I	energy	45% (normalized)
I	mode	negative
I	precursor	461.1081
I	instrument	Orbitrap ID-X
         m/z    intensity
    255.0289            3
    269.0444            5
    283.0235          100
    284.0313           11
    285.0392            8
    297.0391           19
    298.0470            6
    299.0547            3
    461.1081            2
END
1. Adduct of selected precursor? [M-H]-
2. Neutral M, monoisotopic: 462.1162
3. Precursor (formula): C22H21O11-
4. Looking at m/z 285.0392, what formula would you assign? C15H9O6-
5. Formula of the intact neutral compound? C22H22O11
6. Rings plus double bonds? 12
7. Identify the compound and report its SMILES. COc1c(OC2OC(CO)C(O)C(O)C2O)cc2oc(-c3ccc(O)cc3)cc(=O)c2c1O
8. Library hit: Homoplantaginin
